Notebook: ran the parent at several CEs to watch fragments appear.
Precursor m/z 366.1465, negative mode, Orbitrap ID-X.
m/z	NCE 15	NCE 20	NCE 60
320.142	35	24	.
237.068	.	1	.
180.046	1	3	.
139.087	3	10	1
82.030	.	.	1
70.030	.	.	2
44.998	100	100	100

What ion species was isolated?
[M+HCOO]-
Based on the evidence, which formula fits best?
C16H20FN3O3
Inferred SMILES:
COc1cc(F)cc(CNC(=O)N2CCN(C3CC3)C(=O)C2)c1
